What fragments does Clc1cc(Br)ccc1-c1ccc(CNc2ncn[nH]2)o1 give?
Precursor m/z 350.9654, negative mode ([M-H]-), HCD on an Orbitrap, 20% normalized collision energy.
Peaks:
78.9181 / 7 [Br-], 82.0276 / 8 [C2H2N4-], 93.0198 / 5, 161.0455 / 100 [C7H5N4O-], 188.9096 / 5 [C6H3BrCl-], 230.9200 / 3, 314.9866 / 5 [C13H8BrN4O-], 350.9631 / 10 [C13H9BrClN4O-]
